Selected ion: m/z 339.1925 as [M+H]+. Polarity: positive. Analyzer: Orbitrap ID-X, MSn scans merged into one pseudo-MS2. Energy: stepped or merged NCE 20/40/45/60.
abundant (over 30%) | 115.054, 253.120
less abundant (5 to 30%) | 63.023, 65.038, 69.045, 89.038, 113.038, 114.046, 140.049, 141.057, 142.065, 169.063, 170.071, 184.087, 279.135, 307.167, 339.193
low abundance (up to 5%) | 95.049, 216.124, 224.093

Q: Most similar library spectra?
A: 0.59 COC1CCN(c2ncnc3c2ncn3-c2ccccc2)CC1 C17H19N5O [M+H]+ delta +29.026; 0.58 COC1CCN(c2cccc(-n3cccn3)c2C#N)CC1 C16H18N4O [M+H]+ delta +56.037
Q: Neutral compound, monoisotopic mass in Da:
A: 338.1855
Q: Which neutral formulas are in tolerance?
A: C10H23F5N6O (-0.4 ppm), C18H30N2S2 (+0.5 ppm), C18H22N6O (-0.8 ppm), C16H32FO2PS (+2.2 ppm), C17H26F4O2 (-4.9 ppm); 19 CHNOPSFCl formulas within 5 ppm
Q: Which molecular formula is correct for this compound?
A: C18H22N6O
Q: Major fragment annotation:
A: 307.167 C17H19N6+, 279.135 C15H15N6+, 253.120 C13H13N6+, 69.045 C3H5N2+, 63.023 C5H3+
Q: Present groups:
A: methoxy, benzene ring, piperidine, pyrazole
Q: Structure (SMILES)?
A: COC1CCN(c2nnc(-c3cc(-c4ccccc4)n[nH]3)n2C)CC1
